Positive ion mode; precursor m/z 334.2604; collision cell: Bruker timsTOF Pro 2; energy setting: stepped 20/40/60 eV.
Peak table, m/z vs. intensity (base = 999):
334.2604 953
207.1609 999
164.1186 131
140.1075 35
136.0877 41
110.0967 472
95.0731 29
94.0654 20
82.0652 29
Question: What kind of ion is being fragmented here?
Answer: [M+H]+
Question: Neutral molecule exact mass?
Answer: 333.2529
Question: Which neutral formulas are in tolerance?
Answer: C18H31N5O (+0.8 ppm), C15H32FN5O2 (-2.6 ppm), C17H36ClN3O (-4.7 ppm), C17H35NO5 (+4.8 ppm), C18H36FNOS (+8.9 ppm); 8 CHNOPSFCl formulas within 10 ppm
Question: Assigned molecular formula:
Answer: C18H31N5O
Question: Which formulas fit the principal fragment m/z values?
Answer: 207.1609 C11H19N4+; 164.1186 C9H14N3+; 110.0967 C7H12N+
Question: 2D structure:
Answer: C1(Cn2nc(C)nc2C)CCCN(CCC(=O)N2CCCCC2)C1
